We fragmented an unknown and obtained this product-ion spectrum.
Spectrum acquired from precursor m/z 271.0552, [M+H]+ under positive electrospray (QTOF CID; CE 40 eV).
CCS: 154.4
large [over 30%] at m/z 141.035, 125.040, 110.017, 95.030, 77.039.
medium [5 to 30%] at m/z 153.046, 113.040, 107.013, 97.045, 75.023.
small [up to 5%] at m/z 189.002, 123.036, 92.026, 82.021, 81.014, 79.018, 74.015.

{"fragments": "125.040 C7H6FO+, 95.030 C6H4F+, 77.039 C6H5+", "formula": "C11H11FN2O3S", "smiles": "COc1cc(S(=O)(=O)n2ccc(C)n2)ccc1F"}
